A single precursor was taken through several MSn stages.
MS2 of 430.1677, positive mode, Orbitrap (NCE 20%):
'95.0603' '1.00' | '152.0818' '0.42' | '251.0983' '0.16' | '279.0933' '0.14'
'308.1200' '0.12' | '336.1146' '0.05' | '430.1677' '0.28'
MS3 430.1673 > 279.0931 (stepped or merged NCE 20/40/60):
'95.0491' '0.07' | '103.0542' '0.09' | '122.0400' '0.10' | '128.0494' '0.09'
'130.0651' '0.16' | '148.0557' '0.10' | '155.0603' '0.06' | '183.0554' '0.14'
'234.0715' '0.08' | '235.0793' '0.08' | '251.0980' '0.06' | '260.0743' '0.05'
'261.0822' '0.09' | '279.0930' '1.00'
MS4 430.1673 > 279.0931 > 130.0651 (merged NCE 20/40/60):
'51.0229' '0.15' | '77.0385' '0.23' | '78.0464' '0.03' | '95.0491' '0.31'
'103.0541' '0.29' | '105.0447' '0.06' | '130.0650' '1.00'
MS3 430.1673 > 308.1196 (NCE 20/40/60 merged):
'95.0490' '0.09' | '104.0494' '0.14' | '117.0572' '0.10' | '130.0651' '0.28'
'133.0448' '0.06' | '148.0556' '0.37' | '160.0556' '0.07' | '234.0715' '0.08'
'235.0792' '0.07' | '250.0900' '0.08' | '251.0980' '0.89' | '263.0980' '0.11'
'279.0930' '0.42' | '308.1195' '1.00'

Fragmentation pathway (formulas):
C24H21FN5O2+ -(C7H9N3O)-> C17H12FN2O+
C24H21FN5O2+ -(C6H6N2O)-> C18H15FN3O+
What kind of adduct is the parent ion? [M+H]+
Molecular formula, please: C24H20FN5O2
Structure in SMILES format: O=C(Cc1cn(-c2ccccc2)nc1-c1ccc(F)cc1)NCC(=O)Nc1cccnc1
